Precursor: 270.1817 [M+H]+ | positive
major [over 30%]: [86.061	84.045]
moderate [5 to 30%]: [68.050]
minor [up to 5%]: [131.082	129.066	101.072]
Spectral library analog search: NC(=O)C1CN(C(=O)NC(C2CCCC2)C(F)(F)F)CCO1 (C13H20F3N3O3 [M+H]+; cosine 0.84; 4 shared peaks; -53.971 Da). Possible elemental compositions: C13H23N3O3 (+1.8 ppm), C10H24FN3O4 (-2.5 ppm), C7H24N7O2P (+5.6 ppm); 8 CHNOPSFCl formulas within 10 ppm. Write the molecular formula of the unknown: C13H23N3O3. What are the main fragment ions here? 131.082 C5H11N2O2+, 86.061 C4H8NO+, 84.045 C4H6NO+, 68.050 C4H6N+. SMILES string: CC(C)(C)N1CC(NC(=O)C2CC(O)CN2)CC1=O. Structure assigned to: N-(1-tert-butyl-5-oxopyrrolidin-3-yl)-4-hydroxypyrrolidine-2-carboxamide. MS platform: Bruker timsTOF Pro 2. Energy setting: 40 eV. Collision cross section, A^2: 164.3.
